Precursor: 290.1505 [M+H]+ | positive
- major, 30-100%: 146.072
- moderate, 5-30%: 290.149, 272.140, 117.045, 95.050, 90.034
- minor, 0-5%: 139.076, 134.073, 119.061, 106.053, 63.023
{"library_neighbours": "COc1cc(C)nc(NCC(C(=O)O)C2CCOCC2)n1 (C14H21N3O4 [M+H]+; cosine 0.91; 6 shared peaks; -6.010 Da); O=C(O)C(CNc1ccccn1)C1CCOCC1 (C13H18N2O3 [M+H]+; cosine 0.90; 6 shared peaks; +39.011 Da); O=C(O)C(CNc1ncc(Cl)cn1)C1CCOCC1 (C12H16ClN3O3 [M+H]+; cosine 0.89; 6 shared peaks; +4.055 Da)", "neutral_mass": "289.1426", "formula": "C15H19N3O3", "fragments": "272.140 C15H18N3O2+; 146.072 C8H8N3+; 117.045 C7H5N2+; 95.050 C6H7O+; 90.034 C6H4N+", "neutral_losses": "H2O (water) to 272.140", "smiles": "Cc1nc(NCC(C(=O)O)C2CCOCC2)ccc1C#N", "instrument": "Bruker timsTOF Pro 2", "collision_energy": "stepped 20/40/60 eV", "ccs": "170.9"}
